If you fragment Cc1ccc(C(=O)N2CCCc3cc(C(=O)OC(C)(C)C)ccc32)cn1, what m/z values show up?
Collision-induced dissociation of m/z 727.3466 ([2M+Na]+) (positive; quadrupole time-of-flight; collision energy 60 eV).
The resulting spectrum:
89.061/6 [C4H9O2+] 160.079/4 178.083/6 319.108/100 [C19H15N2O3+]
Ion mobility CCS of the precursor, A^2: 278.0
